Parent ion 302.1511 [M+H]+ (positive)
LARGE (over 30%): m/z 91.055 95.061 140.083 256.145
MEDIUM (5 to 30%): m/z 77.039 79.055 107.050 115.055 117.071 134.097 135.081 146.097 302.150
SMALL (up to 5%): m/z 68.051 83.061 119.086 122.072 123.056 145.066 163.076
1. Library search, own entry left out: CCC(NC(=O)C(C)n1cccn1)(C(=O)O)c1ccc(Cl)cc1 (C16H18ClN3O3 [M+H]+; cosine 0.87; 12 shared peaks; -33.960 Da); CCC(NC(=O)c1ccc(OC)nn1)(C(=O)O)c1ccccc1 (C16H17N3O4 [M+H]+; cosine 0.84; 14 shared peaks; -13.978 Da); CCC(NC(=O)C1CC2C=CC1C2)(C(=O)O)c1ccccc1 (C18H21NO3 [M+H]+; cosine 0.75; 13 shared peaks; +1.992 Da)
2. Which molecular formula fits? C16H19N3O3
3. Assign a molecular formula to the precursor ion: C16H20N3O3+
4. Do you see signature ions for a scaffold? 77.039 = phenyl
5. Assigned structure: CCC(NC(=O)Cn1cc(C)cn1)(C(=O)O)c1ccccc1
6. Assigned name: 2-[2-(4-methyl-1H-pyrazol-1-yl)acetamido]-2-phenylbutanoic acid
7. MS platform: Bruker timsTOF Pro 2
8. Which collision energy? 20/40/60 eV combined
